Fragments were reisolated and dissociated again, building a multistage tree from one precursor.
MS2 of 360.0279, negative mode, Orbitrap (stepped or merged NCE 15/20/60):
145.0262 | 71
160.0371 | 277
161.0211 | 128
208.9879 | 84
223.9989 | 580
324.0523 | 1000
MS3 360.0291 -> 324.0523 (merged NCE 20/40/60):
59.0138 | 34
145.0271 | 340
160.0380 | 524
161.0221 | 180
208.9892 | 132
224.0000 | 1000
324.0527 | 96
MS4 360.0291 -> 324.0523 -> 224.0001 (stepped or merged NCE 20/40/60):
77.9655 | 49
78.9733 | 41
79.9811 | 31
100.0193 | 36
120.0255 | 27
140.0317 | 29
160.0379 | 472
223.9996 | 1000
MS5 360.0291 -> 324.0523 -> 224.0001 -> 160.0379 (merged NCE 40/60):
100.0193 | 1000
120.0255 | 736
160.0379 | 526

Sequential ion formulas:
C12H14ClF3NO4S- -(ClH)-> C12H13F3NO4S- -(C5H8O2)-> C7H5F3NO2S-
{"adduct": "[M+Cl]-", "formula": "C12H14F3NO4S", "smiles": "O=S(=O)(NCC1(O)CCOC1)c1ccc(C(F)(F)F)cc1"}
